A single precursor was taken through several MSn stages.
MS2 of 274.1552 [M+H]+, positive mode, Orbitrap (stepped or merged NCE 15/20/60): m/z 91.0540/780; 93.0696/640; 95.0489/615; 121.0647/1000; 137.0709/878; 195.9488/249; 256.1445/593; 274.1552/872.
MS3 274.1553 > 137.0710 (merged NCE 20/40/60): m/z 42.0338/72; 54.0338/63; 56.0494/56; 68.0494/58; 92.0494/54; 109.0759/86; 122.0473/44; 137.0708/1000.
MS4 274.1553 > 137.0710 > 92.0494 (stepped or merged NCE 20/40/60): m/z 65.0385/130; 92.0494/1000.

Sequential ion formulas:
C15H20N3O2+ -(C8H11NO)-> C7H9N2O+ -(CH3NO)-> C6H6N+
Neutral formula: C15H19N3O2
Tentative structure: CCc1nn(C)cc1C(=O)NCc1ccc(CO)cc1
